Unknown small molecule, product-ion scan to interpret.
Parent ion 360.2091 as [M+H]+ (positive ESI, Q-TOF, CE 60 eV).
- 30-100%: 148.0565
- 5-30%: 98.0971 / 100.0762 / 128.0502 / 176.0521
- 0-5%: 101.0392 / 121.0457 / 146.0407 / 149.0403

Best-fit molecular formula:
C20H26FN3O2
Give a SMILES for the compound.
O=C(Cc1c[nH]c2cc(F)ccc12)N1CCCC(CN2CCOCC2)C1
